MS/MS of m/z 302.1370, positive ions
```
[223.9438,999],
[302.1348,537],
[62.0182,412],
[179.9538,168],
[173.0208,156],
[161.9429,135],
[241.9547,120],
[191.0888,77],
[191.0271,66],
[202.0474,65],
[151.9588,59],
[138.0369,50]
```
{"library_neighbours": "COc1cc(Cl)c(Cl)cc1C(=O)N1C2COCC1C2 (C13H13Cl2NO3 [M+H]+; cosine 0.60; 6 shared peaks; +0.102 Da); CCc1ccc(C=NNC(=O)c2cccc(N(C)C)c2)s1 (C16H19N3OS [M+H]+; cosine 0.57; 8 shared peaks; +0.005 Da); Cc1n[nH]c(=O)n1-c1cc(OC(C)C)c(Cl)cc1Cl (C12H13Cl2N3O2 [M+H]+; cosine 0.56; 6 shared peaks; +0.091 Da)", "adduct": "[M+H]+", "neutral_mass": "301.1290", "formula": "C15H18F3NO2", "instrument": "Orbitrap ID-X", "collision_energy": "NCE 20"}
